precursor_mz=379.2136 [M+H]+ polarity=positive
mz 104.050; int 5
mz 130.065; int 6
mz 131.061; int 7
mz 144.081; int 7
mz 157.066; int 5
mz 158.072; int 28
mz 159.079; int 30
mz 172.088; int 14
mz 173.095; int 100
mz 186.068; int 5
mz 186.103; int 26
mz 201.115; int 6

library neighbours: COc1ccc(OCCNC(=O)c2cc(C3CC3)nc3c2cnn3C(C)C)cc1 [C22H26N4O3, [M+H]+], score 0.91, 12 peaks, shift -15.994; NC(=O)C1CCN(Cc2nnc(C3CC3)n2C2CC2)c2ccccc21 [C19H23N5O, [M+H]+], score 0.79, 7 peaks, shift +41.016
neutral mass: 378.2056
candidate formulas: C14H28ClFN8O (+1.2 ppm), C22H26N4O2 (+2.0 ppm), C16H31ClN4O4 (+7.8 ppm); 52 CHNOPSFCl formulas within 10 ppm
formula: C22H26N4O2
rdbe: 12
smiles: n1cc2c(C(=O)NCCOc3cccc(C)c3)cc(C3CC3)nc2n1C(C)C
instrument: Bruker timsTOF Pro 2
collision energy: 60 eV
ccs: 199.7
